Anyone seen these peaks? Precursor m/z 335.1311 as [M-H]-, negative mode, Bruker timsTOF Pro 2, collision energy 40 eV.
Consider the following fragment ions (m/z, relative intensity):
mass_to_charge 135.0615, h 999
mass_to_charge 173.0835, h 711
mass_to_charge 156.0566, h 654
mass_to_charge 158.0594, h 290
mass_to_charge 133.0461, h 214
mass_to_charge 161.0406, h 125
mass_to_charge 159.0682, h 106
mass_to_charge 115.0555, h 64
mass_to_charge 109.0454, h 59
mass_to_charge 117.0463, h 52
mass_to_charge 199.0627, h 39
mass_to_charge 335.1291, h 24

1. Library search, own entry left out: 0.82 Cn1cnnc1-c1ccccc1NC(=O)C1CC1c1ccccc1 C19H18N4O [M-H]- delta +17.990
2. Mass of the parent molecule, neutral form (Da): 336.1386
3. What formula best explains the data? C19H17FN4O
4. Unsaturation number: 13
5. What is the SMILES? Cn1cnnc1-c1ccccc1NC(=O)C1CC1c1cccc(F)c1
